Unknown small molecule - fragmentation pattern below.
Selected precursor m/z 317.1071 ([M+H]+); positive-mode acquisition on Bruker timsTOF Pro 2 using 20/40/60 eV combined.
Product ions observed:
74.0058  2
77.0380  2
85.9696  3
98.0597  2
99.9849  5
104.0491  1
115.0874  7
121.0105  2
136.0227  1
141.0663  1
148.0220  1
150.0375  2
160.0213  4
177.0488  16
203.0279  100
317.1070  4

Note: [M+H]+ assumed; M = 317.1071 - 1.0073 = 316.0998 Da.
For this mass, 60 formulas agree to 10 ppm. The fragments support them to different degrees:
C7H18ClFN8OS +0.4 ppm, 97%
C15H16N4O2S +1.4 ppm, 100%
C12H14F2N4O4 +4.8 ppm, 97%
Record: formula C15H16N4O2S; mass accuracy +1.4 ppm; RDBE 10; chosen by fragment support.
Fragment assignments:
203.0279 C10H7N2OS+, loss of C5H10N2O
177.0488 C9H9N2S+, loss of C6H8N2O2
160.0213 C9H6NS+, loss of C6H11N3O2
115.0874 C5H11N2O+, loss of C10H6N2OS
Assigned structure N1CC(NC(=O)Nc2cc(-c3ccccc3)ns2)CCC1=O; molecular formula C15H16N4O2S.
